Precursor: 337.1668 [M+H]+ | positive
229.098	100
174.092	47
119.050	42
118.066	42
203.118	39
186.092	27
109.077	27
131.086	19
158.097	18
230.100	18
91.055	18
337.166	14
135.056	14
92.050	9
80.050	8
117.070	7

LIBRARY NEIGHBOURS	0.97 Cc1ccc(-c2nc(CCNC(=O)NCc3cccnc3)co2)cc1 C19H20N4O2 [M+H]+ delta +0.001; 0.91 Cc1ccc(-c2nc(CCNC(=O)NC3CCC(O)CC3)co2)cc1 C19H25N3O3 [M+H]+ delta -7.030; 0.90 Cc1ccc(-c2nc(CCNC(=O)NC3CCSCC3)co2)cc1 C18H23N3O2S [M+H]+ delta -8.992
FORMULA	C19H20N4O2
RDBE	12
GROUPS	urea; benzene ring; pyridine
SMILES	Cc1ccc(-c2nc(CCNC(=O)NCc3ccncc3)co2)cc1
INSTRUMENT	Bruker timsTOF Pro 2
COLLISION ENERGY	20/40/60 eV combined
CCS	179.3
